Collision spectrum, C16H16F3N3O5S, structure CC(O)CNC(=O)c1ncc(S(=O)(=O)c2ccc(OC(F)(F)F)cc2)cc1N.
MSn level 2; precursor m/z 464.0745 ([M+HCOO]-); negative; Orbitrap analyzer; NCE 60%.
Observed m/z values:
{"mz": [44.998, 84.991, 92.038, 108.033, 156.000, 224.983, 231.023, 317.020],
 "intensity": [127, 993, 44, 260, 65, 1000, 37, 227],
 "annotation": ["", "CF3O-", "C5H4N2-", "", "C5H4N2O2S-", "C7H4F3O3S-", "C11H7N2O2S-", ""]}
